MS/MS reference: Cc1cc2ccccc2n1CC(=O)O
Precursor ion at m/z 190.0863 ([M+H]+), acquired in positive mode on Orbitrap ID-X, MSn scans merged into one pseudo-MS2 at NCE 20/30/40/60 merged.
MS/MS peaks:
{"peaks": [[63.0229,0.02],[65.0385,0.02],[77.0385,0.06,"C6H5+"],[89.0385,0.04],[91.0542,0.19],[95.0491,0.05],[103.0542,0.05],[115.0542,0.16,"C9H7+"],[117.0573,0.04,"C8H7N+"],[117.0698,0.05],[118.0650,0.03,"C8H8N+"],[128.0494,0.05,"C9H6N+"],[129.0572,0.02,"C9H7N+"],[130.0650,0.30,"C9H8N+"],[131.0728,0.14,"C9H9N+"],[142.0651,0.03,"C10H8N+"],[143.0729,0.17,"C10H9N+"],[144.0807,1.00,"C10H10N+"],[145.0647,0.02],[190.0864,0.52,"C11H12NO2+"]]}
